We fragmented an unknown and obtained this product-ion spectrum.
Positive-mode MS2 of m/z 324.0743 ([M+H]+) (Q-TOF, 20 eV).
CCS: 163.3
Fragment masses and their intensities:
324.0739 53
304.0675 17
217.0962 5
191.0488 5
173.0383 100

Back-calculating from [M+H]+, 324.0743 - 1.0073 yields a neutral mass of 323.0670 Da.
Mass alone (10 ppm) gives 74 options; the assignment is C10H12F3N5O2S, error +2.0 ppm, RDBE 6.
So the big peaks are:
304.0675 C10H12F2N5O2S+, loss of hydrogen fluoride (FH)
173.0383 C6H9N2O2S+, loss of C4H4F3N3
Assign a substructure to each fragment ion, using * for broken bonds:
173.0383 *S(=O)(=O)c1cn(CC)c(C)n1
The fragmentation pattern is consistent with CCn1cc(S(=O)(=O)Nc2c[nH]nc2C(F)(F)F)nc1C, formula C10H12F3N5O2S.
